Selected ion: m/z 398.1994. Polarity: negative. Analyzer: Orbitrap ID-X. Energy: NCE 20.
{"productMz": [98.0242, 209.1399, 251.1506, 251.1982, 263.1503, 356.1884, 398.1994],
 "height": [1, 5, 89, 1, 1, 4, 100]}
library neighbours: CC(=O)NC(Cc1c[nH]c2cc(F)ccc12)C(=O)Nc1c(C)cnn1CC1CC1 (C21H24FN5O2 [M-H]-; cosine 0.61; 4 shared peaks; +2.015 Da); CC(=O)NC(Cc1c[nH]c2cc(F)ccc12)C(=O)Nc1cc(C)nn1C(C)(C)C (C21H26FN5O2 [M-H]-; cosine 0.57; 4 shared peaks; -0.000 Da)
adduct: [M-H]-
formula: C21H26FN5O2
precursor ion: C21H25FN5O2-
smiles: CC(=O)NC(Cc1c[nH]c2cc(F)ccc12)C(=O)Nc1cc(CC(C)(C)C)[nH]n1
